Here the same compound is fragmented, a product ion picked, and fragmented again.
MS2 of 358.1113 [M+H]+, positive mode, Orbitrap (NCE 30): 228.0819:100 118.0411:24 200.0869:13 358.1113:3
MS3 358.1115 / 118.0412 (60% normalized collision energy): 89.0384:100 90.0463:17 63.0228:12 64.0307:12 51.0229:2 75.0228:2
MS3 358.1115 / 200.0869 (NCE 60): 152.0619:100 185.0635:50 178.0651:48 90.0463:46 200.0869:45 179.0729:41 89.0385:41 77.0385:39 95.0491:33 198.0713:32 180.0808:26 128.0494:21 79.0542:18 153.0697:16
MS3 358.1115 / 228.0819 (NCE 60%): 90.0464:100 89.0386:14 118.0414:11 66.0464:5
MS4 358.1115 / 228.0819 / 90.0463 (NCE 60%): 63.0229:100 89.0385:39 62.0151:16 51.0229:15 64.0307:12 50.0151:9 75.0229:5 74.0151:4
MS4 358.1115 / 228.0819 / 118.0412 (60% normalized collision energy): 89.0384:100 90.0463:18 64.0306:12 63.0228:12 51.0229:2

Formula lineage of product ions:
C19H18ClFN3O+, minus C6H7ClN2O gives C13H11FN+
C19H18ClFN3O+, minus C5H7ClN2 gives C14H11FNO+, minus C7H5FNO gives C7H6+
C19H18ClFN3O+, minus C5H7ClN2 gives C14H11FNO+, minus C6H5FN gives C8H6O+
FORMULA	C19H17ClFN3O
NAME	4-[(4-chloro-3,5-dimethyl-1H-pyrazol-1-yl)methyl]-N-(2-fluorophenyl)benzamide
SMILES	Cc1nn(Cc2ccc(C(=O)Nc3ccccc3F)cc2)c(C)c1Cl
